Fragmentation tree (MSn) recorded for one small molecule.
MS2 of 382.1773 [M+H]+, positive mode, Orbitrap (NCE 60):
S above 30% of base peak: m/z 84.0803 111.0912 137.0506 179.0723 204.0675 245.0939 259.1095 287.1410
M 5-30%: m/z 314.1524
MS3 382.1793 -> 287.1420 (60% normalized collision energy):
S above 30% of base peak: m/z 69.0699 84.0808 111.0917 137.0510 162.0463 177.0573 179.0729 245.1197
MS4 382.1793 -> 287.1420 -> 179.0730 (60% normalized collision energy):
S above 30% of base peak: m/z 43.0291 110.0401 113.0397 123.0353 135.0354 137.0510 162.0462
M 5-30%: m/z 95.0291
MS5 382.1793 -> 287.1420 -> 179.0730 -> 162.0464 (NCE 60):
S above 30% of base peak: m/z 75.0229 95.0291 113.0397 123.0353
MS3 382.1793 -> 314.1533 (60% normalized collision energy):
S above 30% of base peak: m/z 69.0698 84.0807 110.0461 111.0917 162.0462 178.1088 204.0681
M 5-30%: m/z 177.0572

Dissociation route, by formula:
C19H21FN7O+ -(C5H5NO)-> C14H16FN6+
C19H21FN7O+ -(C4H4O)-> C15H17FN7+
Question: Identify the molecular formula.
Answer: C19H20FN7O
Question: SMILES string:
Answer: Fc1ccc(Nc2nc(NN=Cc3ccco3)nc(N3CCCCC3)n2)cc1
